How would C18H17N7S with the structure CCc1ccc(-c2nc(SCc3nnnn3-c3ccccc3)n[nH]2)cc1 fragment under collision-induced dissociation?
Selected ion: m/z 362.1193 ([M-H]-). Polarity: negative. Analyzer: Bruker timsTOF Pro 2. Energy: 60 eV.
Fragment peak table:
# mz  Abundance  ion
81.976  0.591
117.046  1.000
130.066  0.024
141.044  0.029  C9H5N2-
155.049  0.055  C9H5N3-
160.022  0.038
172.088  0.170  C10H10N3-
175.046  0.091
187.047  0.064
203.052  0.059  C10H9N3S-
204.059  0.047  C10H10N3S-
213.050  0.065
215.055  0.028
241.053  0.025
242.062  0.051
Collision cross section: 184.8
